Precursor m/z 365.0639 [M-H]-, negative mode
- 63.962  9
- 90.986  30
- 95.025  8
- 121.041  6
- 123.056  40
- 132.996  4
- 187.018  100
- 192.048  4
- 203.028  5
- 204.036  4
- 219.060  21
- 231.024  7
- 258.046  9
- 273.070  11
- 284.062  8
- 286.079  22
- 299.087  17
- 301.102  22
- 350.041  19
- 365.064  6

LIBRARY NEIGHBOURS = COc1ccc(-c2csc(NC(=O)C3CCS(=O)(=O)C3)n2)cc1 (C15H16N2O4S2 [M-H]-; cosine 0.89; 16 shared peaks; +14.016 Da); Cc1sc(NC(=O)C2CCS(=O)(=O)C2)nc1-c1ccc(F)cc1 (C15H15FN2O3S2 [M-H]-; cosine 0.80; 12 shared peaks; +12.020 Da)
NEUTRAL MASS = 366.0708
CANDIDATE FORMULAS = C16H18N2O4S2 (+1.0 ppm), C13H14ClF3N4O3 (+1.4 ppm), C12H17F2N4O3PS (-4.2 ppm), C19H9F3N4O (-4.6 ppm); 156 CHNOPSFCl formulas within 10 ppm
FORMULA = C16H18N2O4S2
FRAGMENTS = 350.041 C15H14N2O4S2-, 301.102 C16H17N2O2S-, 299.087 C16H15N2O2S-, 286.079 C15H14N2O2S-, 273.070 C14H13N2O2S-, 258.046 C13H10N2O2S-, 219.060 C11H11N2OS-, 90.986 C2H3O2S-
SMILES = C1CS(=O)(=O)CC1C(=O)Nc1nc(-c2ccc(OC)cc2)c(C)s1
INSTRUMENT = Bruker timsTOF Pro 2
COLLISION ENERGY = 40 eV
CCS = 194.1
